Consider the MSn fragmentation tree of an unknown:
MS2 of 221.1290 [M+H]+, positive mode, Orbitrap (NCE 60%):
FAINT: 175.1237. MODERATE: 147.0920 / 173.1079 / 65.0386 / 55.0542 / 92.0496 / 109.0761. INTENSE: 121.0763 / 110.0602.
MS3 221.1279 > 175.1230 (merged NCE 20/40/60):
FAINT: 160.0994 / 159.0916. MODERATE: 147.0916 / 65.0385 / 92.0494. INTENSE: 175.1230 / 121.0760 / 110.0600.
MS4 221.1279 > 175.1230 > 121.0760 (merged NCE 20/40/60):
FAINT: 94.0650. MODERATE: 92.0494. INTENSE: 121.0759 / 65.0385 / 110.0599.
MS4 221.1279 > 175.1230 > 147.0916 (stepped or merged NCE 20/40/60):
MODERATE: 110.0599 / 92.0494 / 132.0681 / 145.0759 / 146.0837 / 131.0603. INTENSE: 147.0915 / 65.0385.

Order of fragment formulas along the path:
C12H17N2O2+ -(CH2O2)-> C11H15N2+ -(C4H6)-> C7H9N2+
C12H17N2O2+ -(CH2O2)-> C11H15N2+ -(C2H4)-> C9H11N2+
Q: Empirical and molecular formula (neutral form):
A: C12H16N2O2
Q: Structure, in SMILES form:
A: Cc1ccc(N2CCC(C(=O)O)CC2)nc1
